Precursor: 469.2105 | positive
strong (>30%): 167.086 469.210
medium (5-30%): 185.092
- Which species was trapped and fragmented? [M+Na]+
- What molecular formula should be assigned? C27H30N2O4
- Which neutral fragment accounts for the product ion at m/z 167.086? C14H19N2NaO4
- Inferred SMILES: C(=O)(CC1C(=O)N(Cc2ccc(-c3ccccc3)cc2)C2=CCCCC21C(=O)OCC)NC
- State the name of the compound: Fumarate hydratase-IN-1
- MS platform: Orbitrap ID-X
- Which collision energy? NCE 20/45/60 merged
